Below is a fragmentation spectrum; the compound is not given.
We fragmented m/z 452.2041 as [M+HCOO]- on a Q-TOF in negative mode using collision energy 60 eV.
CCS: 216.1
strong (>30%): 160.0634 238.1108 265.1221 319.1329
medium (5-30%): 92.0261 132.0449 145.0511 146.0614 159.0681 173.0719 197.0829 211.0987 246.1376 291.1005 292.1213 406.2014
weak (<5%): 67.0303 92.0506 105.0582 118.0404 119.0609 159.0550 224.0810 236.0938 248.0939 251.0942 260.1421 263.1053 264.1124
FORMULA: C21H25N7O2
SMILES: O=C(CCN1CCOCC1)Nc1cccc(CNc2cncc(-n3cccn3)n2)c1
